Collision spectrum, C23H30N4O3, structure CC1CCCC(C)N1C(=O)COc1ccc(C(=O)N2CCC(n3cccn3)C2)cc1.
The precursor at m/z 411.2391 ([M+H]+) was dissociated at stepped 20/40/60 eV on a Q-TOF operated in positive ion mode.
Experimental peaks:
**strong (>30%)** 112.113 [C7H14N+]	154.123 [C9H16NO+]	274.145 [C16H20NO3+]	411.240 [C23H31N4O3+]
**weak (<5%)** 69.071 [C5H9+]	95.086 [C7H11+]	126.129 [C8H16N+]
CCS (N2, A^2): 210.1
